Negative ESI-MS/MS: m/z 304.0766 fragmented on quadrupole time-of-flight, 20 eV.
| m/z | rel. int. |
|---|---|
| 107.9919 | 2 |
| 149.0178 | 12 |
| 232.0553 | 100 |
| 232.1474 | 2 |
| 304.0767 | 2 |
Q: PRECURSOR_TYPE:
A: [M-H]-
Q: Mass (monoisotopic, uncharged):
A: 305.0834
Q: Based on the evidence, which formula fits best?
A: C14H15N3O3S
Q: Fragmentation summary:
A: 232.0553 C11H10N3OS-, 149.0178 C7H5N2S-
Q: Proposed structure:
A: O=C(O)CCN(C(=O)c1cc(-c2cccs2)[nH]n1)C1CC1
